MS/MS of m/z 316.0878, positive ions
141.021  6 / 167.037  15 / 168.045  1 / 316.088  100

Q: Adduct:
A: [M+H]+
Q: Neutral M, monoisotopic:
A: 315.0808
Q: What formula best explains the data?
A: C13H18ClN3O2S
Q: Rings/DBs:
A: 6
Q: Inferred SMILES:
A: C(C1CN(c2ccc(Cl)cn2)C1)N(C)S(=O)(=O)C1CC1
Q: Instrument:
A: Orbitrap ID-X
Q: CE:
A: NCE 20%
